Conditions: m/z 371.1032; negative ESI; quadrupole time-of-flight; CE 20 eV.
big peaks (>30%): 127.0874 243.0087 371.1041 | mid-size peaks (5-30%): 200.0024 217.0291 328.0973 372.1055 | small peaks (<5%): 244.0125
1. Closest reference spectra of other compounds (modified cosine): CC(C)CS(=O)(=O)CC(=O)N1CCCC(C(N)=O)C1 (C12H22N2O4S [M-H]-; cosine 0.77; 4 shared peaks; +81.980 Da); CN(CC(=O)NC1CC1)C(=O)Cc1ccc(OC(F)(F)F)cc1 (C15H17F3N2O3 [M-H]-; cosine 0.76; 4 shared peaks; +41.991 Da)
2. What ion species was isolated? [M-H]-
3. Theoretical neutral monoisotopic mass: 372.1102
4. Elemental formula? C17H17ClN6O2
5. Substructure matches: amide, nitrile, urea, benzene ring, pyrazole, aryl chloride
6. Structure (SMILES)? NC(=O)C1CC(N(C)C(=O)Nc2ccn(-c3ccc(Cl)cc3C#N)n2)C1
